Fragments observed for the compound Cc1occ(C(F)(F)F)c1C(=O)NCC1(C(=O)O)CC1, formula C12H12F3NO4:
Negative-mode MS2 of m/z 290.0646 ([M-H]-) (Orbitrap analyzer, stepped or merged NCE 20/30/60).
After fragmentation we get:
# m/e	Rel. Int.	Annotation
41.9981	300	CNO-
81.0141	38
101.0203	69	C5H3F2-
140.0348	37	C6H6NO3-
149.0214	83
151.0069	45
152.0147	83
158.0606	62	C10H8NO-
192.0272	49
208.0409	34
250.0515	72	C12H9FNO4-
290.0639	999	C12H11F3NO4-
